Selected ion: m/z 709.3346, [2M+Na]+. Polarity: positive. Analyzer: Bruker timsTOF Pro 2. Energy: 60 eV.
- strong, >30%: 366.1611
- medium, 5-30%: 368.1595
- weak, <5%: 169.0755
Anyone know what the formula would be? C19H25N3OS
DBE: 9
